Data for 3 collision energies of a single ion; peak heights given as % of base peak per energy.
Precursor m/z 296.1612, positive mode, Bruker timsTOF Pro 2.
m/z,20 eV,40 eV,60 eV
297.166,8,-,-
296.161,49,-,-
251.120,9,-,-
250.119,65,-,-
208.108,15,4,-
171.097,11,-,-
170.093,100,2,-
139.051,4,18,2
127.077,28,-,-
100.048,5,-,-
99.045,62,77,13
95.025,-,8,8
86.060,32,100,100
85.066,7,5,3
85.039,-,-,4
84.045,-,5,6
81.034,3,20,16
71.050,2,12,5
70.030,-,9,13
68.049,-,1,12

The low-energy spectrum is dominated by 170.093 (C7H12N3O2+), the high-energy spectrum by 86.060 (C4H8NO+).
Adduct: [M+H]+
Formula: C14H21N3O4
Smiles: CCOC1CC(C(=O)N2CCOCC2c2noc(C)n2)C1
